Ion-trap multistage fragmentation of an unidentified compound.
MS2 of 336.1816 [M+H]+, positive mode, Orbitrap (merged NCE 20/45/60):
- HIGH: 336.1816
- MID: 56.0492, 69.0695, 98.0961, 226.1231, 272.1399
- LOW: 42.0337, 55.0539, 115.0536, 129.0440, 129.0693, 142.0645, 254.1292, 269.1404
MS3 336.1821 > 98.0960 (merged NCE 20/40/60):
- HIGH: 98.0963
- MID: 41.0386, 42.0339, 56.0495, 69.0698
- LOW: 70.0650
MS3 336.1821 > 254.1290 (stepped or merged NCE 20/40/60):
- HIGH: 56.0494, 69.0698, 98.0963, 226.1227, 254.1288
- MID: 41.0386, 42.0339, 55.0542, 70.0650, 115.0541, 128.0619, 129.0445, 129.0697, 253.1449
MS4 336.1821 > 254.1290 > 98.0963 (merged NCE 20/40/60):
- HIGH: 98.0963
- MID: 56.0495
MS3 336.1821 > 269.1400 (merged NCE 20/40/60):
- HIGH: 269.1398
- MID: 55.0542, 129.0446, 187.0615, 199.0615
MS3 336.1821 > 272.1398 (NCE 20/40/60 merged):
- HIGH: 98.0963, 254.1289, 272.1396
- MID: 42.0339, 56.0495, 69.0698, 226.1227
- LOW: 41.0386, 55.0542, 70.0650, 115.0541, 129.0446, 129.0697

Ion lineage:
C19H22N5O+ -(C13H10N4O)-> C6H12N+
Formula: C19H21N5O
Smiles: CC1CCN(c2nnc(-c3nc(C4CC4)no3)c3ccccc23)CC1
Name: 1-(3-CYCLOPROPYL-1,2,4-OXADIAZOL-5-YL)-4-(4-METHYLPIPERIDIN-1-YL)PHTHALAZINE
